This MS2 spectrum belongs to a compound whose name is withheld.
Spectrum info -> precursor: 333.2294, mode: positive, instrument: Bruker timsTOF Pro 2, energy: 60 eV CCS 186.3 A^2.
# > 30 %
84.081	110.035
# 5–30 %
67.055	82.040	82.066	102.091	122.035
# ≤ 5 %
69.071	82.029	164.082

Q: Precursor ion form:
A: [M+H]+
Q: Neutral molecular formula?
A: C18H28N4O2
Q: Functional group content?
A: urea; piperidine; pyrazole
Q: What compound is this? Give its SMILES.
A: CC(C1CC1)n1cc(NC(=O)N2CCCC(OCC3CC3)C2)cn1
